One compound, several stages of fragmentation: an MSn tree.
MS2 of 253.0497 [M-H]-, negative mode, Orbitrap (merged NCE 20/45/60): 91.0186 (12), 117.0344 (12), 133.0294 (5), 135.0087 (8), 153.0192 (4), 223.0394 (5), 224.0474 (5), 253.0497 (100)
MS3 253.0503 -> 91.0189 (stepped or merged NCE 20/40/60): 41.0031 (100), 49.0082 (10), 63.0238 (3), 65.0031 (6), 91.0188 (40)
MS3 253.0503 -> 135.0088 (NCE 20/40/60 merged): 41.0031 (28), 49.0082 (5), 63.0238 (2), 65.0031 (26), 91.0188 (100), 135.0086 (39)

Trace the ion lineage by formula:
C15H9O4- -(C9H6O3)-> C6H3O-
C15H9O4- -(C8H6O)-> C7H3O3-
FORMULA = C15H10O4
CLASS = Phenylpropanoids and polyketides / Aurone flavonoids
SMILES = c1cc(O)cc2c1C(=O)C(=Cc1ccc(O)cc1)O2
NAME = Hispidol
MAIN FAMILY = Fabaceae
